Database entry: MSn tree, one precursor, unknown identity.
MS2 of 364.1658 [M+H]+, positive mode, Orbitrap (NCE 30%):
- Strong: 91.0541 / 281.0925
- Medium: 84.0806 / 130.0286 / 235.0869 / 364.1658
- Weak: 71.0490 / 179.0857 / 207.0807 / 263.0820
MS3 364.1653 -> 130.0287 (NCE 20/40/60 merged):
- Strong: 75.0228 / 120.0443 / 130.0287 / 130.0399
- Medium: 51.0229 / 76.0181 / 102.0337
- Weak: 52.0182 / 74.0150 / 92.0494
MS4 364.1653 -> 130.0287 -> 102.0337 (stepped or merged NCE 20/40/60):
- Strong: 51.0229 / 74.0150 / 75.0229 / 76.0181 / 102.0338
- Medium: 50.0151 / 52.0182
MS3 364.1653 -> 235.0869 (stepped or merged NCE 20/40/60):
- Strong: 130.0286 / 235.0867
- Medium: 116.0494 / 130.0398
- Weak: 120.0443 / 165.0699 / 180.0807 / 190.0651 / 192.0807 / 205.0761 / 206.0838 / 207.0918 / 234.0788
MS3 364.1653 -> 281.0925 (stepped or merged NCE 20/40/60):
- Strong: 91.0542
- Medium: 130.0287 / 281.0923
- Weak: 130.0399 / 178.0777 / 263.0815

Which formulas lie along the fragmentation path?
C21H22N3O3+ -(C13H18N2O2)-> C8H4NO+ -(CO)-> C7H4N+
C21H22N3O3+ -(C6H11NO2)-> C15H11N2O+
formula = C21H21N3O3
smiles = CN(C(=O)c1nn(Cc2ccccc2)c(=O)c2ccccc12)C1CCOC1
